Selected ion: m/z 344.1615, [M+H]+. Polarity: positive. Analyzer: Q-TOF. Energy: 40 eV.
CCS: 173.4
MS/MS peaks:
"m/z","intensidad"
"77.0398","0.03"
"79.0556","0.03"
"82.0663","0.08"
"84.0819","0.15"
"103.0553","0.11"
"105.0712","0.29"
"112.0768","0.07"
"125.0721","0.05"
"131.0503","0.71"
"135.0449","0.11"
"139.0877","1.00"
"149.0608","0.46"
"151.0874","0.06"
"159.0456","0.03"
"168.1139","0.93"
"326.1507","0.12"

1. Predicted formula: C18H21N3O4
2. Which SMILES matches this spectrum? Cc1noc(C2CCCN(C(=O)CCc3ccc(C(=O)O)cc3)C2)n1
